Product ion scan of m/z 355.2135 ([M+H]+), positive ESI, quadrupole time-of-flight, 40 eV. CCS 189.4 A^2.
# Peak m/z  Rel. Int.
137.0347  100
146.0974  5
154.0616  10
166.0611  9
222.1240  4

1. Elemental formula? C20H26N4O2
2. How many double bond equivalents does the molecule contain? 10
3. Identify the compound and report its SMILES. CC(C)C(CNC(=O)c1cc2n(n1)CCO2)N1CCc2ccccc2C1
